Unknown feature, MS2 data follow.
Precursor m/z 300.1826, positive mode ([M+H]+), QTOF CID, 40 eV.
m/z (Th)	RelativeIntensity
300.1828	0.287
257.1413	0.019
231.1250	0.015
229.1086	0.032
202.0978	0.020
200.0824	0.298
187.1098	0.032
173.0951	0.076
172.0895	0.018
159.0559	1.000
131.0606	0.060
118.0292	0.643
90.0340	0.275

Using [M+H]+, the arithmetic 300.1826 - 1.0073 gives 299.1753 Da for M.
Accurate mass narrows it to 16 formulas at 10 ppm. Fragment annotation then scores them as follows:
C8H23ClFN9 +1.4 ppm, 81%
C13H22FN5O2 -1.4 ppm, 13%
C16H21N5O +2.4 ppm, 97%
C14H26N3O2P -3.1 ppm, 13%
C8H25N7O3S +4.6 ppm, 14%
On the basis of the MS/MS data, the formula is C16H21N5O (+2.4 ppm; 9 rings and double bonds).
Here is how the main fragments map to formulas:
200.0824 C11H10N3O+, loss of C5H12N2
173.0951 C12H13O+, loss of C4H9N5
159.0559 C9H7N2O+, loss of C7H15N3
118.0292 C7H4NO+, loss of C9H18N4
90.0340 C6H4N+, loss of C10H18N4O
Identified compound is 1-[4-(3,5-dimethyl-1H-1,2,4-triazol-1-yl)benzoyl]-1,4-diazepane; C16H21N5O; c1(-n2nc(C)nc2C)ccc(C(=O)N2CCCNCC2)cc1
